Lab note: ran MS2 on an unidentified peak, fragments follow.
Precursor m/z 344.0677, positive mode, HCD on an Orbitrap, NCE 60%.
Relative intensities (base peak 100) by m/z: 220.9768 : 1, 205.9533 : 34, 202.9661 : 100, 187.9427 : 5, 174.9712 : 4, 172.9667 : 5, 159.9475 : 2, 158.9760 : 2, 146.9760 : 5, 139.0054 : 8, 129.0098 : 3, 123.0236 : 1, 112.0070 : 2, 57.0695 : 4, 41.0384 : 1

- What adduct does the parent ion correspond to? [M+H]+
- So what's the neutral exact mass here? 343.0603
- Give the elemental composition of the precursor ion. C13H16Cl2N5O2+
- For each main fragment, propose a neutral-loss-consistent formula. 202.9661 C8H5Cl2O2+, 187.9427 C7H2Cl2O2+, 146.9760 C6H5Cl2+
- Which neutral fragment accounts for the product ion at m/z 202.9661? C5H11N5
- Assigned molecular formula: C13H15Cl2N5O2
- Sum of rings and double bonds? 8
- What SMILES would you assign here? CCCCn1nnc(NC(=O)c2cc(Cl)cc(Cl)c2OC)n1
